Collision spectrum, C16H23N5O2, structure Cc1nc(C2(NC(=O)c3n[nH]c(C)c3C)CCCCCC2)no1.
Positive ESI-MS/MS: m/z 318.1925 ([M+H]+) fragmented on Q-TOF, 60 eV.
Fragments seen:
Dominant, >30% at m/z 123.056.
Intermediate, 5-30% at m/z 93.070 / 95.086.
Minor, <5% at m/z 77.039 / 91.055 / 95.061 / 109.077 / 112.113 / 120.081 / 137.108.
